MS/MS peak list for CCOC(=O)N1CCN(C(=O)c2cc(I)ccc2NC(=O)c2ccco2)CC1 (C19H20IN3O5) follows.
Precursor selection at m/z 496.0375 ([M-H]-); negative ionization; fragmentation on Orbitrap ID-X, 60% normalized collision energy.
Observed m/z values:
{"mz": [126.9039,41.9979,67.0182,68.0499],
 "intensity": [100,13,11,4],
 "label": ["","CNO-","","C4H6N-"]}
